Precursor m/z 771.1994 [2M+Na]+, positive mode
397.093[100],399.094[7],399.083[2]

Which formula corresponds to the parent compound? C17H18N4O4S
Functional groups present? sulfonamide; benzene ring; pyridine; morpholine
Structure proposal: Cc1noc(C2COCCN2S(=O)(=O)c2ccc(C)c3ncccc23)n1
Instrument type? Bruker timsTOF Pro 2
CE: 40 eV
CCS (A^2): 275.3
